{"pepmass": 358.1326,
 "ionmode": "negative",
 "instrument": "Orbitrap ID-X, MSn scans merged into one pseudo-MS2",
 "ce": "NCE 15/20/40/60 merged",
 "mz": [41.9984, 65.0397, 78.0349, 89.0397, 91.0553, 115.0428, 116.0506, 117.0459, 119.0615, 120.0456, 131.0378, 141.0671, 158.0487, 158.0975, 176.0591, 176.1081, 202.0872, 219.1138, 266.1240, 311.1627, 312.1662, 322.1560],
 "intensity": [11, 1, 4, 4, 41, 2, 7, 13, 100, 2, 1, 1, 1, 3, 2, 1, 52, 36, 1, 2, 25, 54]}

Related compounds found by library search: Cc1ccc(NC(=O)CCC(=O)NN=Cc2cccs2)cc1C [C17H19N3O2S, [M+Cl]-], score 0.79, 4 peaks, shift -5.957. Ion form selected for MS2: [M+Cl]-. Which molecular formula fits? C19H21N3O2. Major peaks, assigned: 322.1560 C19H20N3O2-, 219.1138 C12H15N2O2-, 202.0872 C12H12NO2-, 119.0615 C7H7N2-, 117.0459 C7H5N2-. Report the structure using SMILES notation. CC(C)C(NC(=O)c1ccccc1)C(=O)NN=Cc1ccccc1.
